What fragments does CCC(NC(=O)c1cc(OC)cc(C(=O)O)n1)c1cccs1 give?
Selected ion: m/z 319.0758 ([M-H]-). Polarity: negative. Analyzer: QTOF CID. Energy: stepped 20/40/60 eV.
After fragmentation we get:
strong [>30%]	275.0856
medium [5-30%]	93.0208 108.0448
weak [<5%]	260.0610 121.0168
CCS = 198.5
